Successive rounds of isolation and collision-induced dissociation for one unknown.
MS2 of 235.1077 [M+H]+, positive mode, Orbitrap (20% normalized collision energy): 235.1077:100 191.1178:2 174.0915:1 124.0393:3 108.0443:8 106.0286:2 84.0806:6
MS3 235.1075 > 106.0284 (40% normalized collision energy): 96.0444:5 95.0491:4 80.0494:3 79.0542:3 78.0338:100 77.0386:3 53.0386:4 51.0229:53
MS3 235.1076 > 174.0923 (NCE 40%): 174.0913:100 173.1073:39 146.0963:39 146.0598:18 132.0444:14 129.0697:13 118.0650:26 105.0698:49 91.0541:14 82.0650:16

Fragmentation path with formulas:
C12H15N2O3+ -(C6H11NO2)-> C6H4NO+
C12H15N2O3+ -(CH3NO2)-> C11H12NO+
Q: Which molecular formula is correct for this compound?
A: C12H14N2O3
Q: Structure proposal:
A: O=C(O)C1CCCCN1C(=O)c1cccnc1
